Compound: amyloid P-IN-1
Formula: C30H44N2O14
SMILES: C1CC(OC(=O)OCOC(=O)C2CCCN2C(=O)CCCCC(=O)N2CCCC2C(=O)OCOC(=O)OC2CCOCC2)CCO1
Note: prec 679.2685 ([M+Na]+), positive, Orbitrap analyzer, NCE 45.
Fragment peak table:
**+++ (>30%)** 266.1006 [C11H17NNaO5+] / 363.1536 [C16H24N2NaO6+]
**++ (5-30%)** 248.0900 [C11H15NNaO4+] / 317.1481 [C15H22N2NaO4+] / 350.1595 [C18H24NO6+] / 447.2114 [C23H31N2O7+]
